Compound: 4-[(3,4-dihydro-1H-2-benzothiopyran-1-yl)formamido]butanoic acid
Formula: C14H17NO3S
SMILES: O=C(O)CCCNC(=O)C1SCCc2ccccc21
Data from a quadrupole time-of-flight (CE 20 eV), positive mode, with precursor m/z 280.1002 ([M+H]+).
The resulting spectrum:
SHORT, below 5%: 87.0452 [C4H7O2+]
MEDIUM, 5-30%: 86.0612 [C4H8NO+] 104.0717 [C4H10NO2+] 280.1004 [C14H18NO3S+]
TALL, above 30% of base peak: 149.0427 [C9H9S+]
CCS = 158.8
